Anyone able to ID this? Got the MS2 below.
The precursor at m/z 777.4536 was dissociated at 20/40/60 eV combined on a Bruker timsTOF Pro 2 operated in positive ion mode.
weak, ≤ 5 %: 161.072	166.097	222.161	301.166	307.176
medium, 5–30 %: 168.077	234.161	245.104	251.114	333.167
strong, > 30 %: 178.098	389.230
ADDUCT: [2M+H]+
PRECURSOR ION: C38H57N12O6+
FRAGMENTS: 389.230 C19H29N6O3+, 234.161 C13H20N3O+, 178.098 C9H12N3O+
FORMULA: C19H28N6O3
SMILES: Cn1cc(C2C(CNc3cc(=O)n(C)c(=O)n3C)CC(=O)N2C(C)(C)C)cn1
